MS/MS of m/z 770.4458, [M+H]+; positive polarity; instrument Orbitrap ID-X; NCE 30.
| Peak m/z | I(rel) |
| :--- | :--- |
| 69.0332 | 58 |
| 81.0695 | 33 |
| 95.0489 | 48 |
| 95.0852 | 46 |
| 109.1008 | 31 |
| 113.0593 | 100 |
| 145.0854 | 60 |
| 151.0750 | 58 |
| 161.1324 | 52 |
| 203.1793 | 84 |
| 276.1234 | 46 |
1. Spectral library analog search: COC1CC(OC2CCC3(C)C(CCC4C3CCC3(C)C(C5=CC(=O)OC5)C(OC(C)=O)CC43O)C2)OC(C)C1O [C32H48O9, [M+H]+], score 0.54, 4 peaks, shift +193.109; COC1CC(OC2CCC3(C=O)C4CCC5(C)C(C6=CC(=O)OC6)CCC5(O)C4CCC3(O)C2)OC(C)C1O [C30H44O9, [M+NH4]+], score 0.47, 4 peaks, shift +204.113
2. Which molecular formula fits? C43H63NO11
3. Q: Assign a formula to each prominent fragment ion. 151.0750 C9H11O2+; 145.0854 C7H13O3+; 113.0593 C6H9O2+
4. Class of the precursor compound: Macrolides and analogues / Milbemycins
5. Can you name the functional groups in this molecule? lactone; alcohol; methoxy
6. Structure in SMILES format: COC1CC(OC2C(C)=CCC3CC(CC4(CCC(C)C(C5CCCCC5)O4)O3)OC(=O)C3C=C(C)C(=NO)C4OCC(=CC=CC2C)C34O)OC(C)C1O
7. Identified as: selamectin
